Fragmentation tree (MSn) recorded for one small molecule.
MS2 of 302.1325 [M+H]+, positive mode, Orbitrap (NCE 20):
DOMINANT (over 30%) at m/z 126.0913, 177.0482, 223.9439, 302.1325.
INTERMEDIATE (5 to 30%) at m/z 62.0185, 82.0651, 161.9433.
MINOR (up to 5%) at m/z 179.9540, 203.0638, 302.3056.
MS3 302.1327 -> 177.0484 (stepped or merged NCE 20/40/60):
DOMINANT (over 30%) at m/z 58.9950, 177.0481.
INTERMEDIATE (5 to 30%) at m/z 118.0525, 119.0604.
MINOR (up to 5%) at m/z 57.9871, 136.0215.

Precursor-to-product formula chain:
C16H20N3OS+ -(C7H11NO)-> C9H9N2S+
formula	C16H19N3OS
smiles	O=C(CCC1CCNC1)Nc1ccc(-c2nccs2)cc1
